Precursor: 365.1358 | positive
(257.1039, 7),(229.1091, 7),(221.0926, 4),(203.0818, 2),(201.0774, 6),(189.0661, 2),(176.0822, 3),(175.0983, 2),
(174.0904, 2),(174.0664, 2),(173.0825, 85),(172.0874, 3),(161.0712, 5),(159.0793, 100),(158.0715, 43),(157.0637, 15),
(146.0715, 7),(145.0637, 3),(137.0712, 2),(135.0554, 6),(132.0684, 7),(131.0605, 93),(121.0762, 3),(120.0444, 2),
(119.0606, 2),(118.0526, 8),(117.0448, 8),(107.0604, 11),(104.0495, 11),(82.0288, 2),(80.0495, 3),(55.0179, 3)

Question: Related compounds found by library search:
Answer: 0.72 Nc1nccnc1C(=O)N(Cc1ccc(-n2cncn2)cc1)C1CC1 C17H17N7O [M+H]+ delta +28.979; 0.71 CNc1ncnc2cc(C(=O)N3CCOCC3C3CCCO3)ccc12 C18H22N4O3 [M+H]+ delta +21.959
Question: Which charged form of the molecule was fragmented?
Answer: [M+H]+
Question: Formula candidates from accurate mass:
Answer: C18H16N6O3 (+0.4 ppm), C15H22F6OS (-2.8 ppm), C15H28ClF3S2 (+3.3 ppm), C12H26FO9P (-3.6 ppm), C13H16F4N6O2 (+3.9 ppm); 55 CHNOPSFCl formulas within 5 ppm
Question: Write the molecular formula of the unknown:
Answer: C18H16N6O3
Question: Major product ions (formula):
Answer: 173.0825 C9H9N4+, 158.0715 C9H8N3+, 146.0715 C8H8N3+, 132.0684 C8H8N2+, 131.0605 C8H7N2+, 118.0526 C7H6N2+, 117.0448 C7H5N2+, 107.0604 C6H7N2+
Question: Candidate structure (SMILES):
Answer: O=C(CCc1nc(-c2ccco2)no1)NCc1ccnc(-n2ccnc2)c1
Question: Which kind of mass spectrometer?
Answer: Orbitrap ID-X
Question: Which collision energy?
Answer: NCE 60%
